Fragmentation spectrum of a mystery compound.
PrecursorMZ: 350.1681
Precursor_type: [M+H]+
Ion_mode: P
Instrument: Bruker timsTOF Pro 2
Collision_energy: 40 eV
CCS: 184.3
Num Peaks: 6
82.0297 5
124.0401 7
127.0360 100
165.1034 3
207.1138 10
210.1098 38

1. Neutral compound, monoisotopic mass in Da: 349.1602
2. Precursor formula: C18H22F2N3O2+
3. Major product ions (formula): 210.1098 C12H14F2N+; 207.1138 C11H15N2O2+; 127.0360 C7H5F2+; 124.0401 C6H6NO2+
4. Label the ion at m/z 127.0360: C7H5F2+
5. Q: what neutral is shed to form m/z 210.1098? C6H8N2O2
6. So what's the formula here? C18H21F2N3O2
7. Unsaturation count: 9
8. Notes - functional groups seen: amide, tertiary amine, benzene ring, piperidine, aryl fluoride
9. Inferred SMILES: Cc1noc(C)c1C(=O)NC1CCCN(Cc2c(F)cccc2F)C1
10. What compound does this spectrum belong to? N-{1-[(2,6-difluorophenyl)methyl]piperidin-3-yl}-3,5-dimethyl-1,2-oxazole-4-carboxamide
